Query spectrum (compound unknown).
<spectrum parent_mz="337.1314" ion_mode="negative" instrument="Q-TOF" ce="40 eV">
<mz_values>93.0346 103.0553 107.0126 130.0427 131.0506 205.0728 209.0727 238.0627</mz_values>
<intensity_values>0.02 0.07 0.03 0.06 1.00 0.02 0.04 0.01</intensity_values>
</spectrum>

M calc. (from [M-H]-): 337.1314 + 1.0073 = 338.1387 Da
Q: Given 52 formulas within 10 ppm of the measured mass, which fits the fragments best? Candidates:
C11H18N10OS +0.3 ppm, 100%
C18H18N4O3 +2.3 ppm, 100%
C14H22F3N2O2P +4.7 ppm, 100%
C12H19N8O2P +5.4 ppm, 100%
C11H15FN10O2 +6.9 ppm, 100%
Candidates C18H18N4O3 and C11H18N10OS share identical fragment coverage; final call C18H18N4O3 (+2.3 ppm, RDBE 12).
Main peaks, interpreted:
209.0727 C13H9N2O-, loss of C5H8N2O2
131.0506 C9H7O-, loss of C9H10N4O2
130.0427 C7H4N3-, loss of C11H13NO3
103.0553 C8H7-, loss of C10H10N4O3
Which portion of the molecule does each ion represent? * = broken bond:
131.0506 *C1=Cc2ccccc2OC1
The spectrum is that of N-{1-[(cyclopropylcarbamoyl)methyl]-1H-pyrazol-4-yl}-2H-chromene-3-carboxamide, C18H18N4O3, SMILES O=C(Cn1cc(NC(=O)C2=Cc3ccccc3OC2)cn1)NC1CC1.
